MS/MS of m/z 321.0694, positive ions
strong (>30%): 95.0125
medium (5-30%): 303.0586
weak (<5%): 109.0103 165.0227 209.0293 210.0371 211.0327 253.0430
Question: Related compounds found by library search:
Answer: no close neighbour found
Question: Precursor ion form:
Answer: [M+H]+
Question: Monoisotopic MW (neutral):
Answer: 320.0619
Question: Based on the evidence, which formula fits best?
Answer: C18H12N2O2S
Question: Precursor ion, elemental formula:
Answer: C18H13N2O2S+
Question: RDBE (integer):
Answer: 14
Question: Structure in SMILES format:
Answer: O=C(Nc1ccccc1-c1nc2ccccc2s1)c1ccco1
Question: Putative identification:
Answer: N-[2-(1,3-benzothiazol-2-yl)phenyl]furan-2-carboxamide
Question: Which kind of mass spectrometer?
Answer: Orbitrap ID-X
Question: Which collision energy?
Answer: 60% (normalized)
